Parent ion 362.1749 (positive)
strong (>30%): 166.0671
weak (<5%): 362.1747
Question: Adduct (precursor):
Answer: [M+H]+
Question: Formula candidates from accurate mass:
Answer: C16H20FN7O2 (+3.8 ppm), C13H30ClFN3O3P (-5.8 ppm), C14H28N5O2PS (-6.9 ppm), C19H19N7O (+7.0 ppm); 63 CHNOPSFCl formulas within 10 ppm
Question: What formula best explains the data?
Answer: C16H20FN7O2
Question: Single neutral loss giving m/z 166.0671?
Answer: C7H12N6O
Question: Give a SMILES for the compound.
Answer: c1c(N(C)C)ccc(C(=O)N2CCN(C(=O)Cn3cnnn3)CC2)c1F
Question: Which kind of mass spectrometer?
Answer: Bruker timsTOF Pro 2
Question: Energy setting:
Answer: 20 eV
Question: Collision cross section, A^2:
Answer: 179.5
